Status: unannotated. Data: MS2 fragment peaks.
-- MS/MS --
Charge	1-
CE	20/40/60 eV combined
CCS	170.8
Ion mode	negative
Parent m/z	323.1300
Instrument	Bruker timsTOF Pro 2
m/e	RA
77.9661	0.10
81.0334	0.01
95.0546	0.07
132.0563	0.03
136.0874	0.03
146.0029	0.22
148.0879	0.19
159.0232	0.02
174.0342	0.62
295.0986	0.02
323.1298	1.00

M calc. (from [M-H]-): 323.1300 + 1.0073 = 324.1373 Da
47 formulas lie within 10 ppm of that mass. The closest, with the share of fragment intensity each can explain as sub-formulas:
C13H20N6O2S +1.3 ppm, 100%
C10H21FN6O3S -2.2 ppm, 98%
C11H25N4O3PS -3.8 ppm, 98%
C12H24N2O6S +5.5 ppm, 98%
C12H22ClF5N2 -5.8 ppm, 95%
Both C13H20N6O2S and C12H24N2O6S annotate the same product ions, yet the formula is C13H20N6O2S (+1.3 ppm, RDBE 7).
The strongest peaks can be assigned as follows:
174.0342 C5H8N3O2S-, loss of C8H11N3
148.0879 C8H10N3-, loss of C5H9N3O2S
146.0029 C3H4N3O2S-, loss of C10H15N3
77.9661 NO2S-, loss of C13H19N5
Conclusion: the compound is CCn1cnc(S(=O)(=O)N2CCCCC2c2n[nH]c(C)n2)c1, formula C13H20N6O2S.
Configuration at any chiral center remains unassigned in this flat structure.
